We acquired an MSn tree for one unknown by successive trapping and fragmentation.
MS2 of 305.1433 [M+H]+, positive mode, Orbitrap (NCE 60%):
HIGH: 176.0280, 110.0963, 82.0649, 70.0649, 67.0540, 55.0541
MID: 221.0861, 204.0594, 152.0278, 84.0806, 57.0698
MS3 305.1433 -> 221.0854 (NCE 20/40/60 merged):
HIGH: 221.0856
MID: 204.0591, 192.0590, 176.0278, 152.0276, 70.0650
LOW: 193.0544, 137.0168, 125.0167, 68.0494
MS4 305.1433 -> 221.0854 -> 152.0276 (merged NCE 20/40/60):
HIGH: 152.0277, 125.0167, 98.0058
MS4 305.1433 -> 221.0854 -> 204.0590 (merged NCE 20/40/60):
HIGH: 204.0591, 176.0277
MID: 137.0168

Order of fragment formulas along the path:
C15H21N4OS+ -(C5H8O)-> C10H13N4S+ -(C4H7N)-> C6H6N3S+
C15H21N4OS+ -(C5H8O)-> C10H13N4S+ -(H3N)-> C10H10N3S+
{"formula": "C15H20N4OS", "smiles": "c1cc2sc(NC3CCN(C4CCOCC4)C3)nc2cn1"}
